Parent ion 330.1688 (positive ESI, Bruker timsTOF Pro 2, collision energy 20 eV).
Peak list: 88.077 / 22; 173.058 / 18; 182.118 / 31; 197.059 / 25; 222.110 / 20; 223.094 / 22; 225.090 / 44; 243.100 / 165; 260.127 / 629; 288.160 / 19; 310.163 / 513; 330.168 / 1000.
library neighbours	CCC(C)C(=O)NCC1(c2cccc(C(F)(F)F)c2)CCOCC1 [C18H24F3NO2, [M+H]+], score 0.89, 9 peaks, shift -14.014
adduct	[M+H]+
candidate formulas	C9H25Cl2N9 (+1.6 ppm), C17H22F3NO2 (+3.8 ppm), C20H21F2NO (+7.3 ppm); 36 CHNOPSFCl formulas within 10 ppm
formula	C17H22F3NO2
smiles	c1c(C(F)(F)F)cccc1C1(CNC(=O)C(C)C)CCOCC1
name	2-methyl-N-({4-[3-(trifluoromethyl)phenyl]oxan-4-yl}methyl)propanamide
